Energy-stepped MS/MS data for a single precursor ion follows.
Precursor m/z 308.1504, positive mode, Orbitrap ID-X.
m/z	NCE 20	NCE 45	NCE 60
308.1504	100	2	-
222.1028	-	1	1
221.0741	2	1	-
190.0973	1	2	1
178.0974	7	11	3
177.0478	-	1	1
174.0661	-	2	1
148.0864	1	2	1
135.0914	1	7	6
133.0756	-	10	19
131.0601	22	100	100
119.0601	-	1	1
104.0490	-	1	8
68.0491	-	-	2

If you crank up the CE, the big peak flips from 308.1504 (C17H18N5O+) to 131.0601 (C8H7N2+).
Fragmented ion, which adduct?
[M+H]+
Which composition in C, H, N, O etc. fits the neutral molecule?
C17H17N5O
Molecular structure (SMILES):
Cc1cc(C(=O)NCc2nc3ccccc3[nH]2)nc(C2CC2)n1
